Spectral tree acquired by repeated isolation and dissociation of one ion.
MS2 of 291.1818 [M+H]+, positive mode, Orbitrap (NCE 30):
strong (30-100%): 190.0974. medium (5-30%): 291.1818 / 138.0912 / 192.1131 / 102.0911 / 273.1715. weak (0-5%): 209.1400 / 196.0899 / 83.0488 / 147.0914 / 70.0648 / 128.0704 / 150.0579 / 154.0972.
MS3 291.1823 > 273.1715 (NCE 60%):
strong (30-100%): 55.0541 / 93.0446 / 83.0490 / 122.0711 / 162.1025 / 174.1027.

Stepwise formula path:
C15H23N4O2+ -(H2O)-> C15H21N4O+
What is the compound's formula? C15H22N4O2. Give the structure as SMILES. COC1CCN(C(=O)NC2CCN(c3ccccn3)C2)C1.
